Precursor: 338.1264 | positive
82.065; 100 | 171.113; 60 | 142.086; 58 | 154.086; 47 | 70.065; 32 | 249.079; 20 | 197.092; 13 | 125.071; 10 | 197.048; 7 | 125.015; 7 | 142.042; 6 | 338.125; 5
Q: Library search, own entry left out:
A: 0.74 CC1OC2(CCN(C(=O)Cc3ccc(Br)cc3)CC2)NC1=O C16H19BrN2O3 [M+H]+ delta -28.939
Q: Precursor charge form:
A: [M+H]+
Q: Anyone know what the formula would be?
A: C16H20ClN3O3
Q: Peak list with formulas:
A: 171.113 C8H15N2O2+; 154.086 C8H12NO2+; 142.086 C7H12NO2+; 82.065 C5H8N+; 70.065 C4H8N+
Q: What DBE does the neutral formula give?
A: 8
Q: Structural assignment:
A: CC1OC2(CCN(C(=O)NCc3ccccc3Cl)CC2)NC1=O
Q: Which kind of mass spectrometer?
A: Orbitrap ID-X
Q: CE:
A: NCE 20%
